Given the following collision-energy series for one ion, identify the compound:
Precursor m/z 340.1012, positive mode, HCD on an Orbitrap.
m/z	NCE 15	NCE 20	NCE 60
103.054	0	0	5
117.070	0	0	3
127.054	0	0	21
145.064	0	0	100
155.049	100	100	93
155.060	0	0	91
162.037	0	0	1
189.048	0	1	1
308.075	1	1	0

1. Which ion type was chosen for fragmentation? [M+H]+
2. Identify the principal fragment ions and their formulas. 155.049 C11H7O+, 127.054 C10H7+
3. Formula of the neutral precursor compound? C19H17NO3S
4. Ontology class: Benzenoids > Naphthalenes > Naphthalenecarboxylic acids and derivatives
5. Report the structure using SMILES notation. CCc1cc(C(=O)OC)c(NC(=O)c2cccc3ccccc23)s1
